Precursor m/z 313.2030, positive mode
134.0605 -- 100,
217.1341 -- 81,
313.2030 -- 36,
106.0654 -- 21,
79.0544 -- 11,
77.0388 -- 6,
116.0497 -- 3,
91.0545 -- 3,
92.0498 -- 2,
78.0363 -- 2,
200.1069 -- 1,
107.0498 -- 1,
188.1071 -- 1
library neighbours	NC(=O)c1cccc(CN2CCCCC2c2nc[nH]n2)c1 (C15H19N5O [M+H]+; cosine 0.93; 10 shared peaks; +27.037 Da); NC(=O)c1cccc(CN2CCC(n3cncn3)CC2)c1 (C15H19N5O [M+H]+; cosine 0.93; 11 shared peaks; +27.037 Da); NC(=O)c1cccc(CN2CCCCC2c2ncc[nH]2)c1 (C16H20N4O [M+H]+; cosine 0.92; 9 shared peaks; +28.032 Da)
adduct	[M+H]+
candidate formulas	C10H26ClFN8 (+1.4 ppm), C18H24N4O (+2.3 ppm), C8H22F2N10O (+3.6 ppm); 20 CHNOPSFCl formulas within 10 ppm
formula	C18H24N4O
precursor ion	C18H25N4O+
fragments	217.1341 C13H17N2O+, 134.0605 C8H8NO+, 116.0497 C8H6N+, 106.0654 C7H8N+, 79.0544 C6H7+, 77.0388 C6H5+
diagnostic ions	91.0545 = benzyl/tropylium; 77.0388 = phenyl
groups	amide; tertiary amine; benzene ring; pyrrolidine; pyrazole
smiles	Cc1cc(C)n(CC2CCCN2Cc2cccc(C(N)=O)c2)n1
name	3-({2-[(3,5-dimethyl-1H-pyrazol-1-yl)methyl]pyrrolidin-1-yl}methyl)benzamide
instrument	Bruker timsTOF Pro 2
collision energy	stepped 20/40/60 eV
ccs	173.3
